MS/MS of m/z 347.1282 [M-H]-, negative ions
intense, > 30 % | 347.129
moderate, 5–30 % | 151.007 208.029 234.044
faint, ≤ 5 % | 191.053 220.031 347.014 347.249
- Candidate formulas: C17H21ClN4O2 (+0.5 ppm), C10H20N8O4S (+7.6 ppm), C10H15F3N10O (-7.9 ppm), C12H19ClF2N8 (-9.9 ppm); 82 CHNOPSFCl formulas within 10 ppm
- Formula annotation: C17H21ClN4O2
- Fragment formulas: 234.044 C11H9ClN3O-; 208.029 C9H7ClN3O-; 151.007 C7H4ClN2-
- Suggested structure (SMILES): CN(C)C(=O)C1CCCN(CC(=O)Nc2ccc(C#N)c(Cl)c2)C1
- Instrument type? Bruker timsTOF Pro 2
- Energy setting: stepped 20/40/60 eV
- CCS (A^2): 194.2
